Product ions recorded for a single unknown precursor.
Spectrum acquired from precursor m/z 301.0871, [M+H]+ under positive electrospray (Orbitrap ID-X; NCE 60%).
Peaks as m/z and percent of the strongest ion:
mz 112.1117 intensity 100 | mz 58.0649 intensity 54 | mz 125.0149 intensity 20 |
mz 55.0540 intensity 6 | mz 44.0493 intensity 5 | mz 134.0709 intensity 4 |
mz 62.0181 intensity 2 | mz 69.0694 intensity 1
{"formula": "C14H18Cl2N2O", "smiles": "O=C(CN1CCCCCC1)Nc1cc(Cl)ccc1Cl", "name": "2-(azepan-1-yl)-N-(2,5-dichlorophenyl)acetamide"}
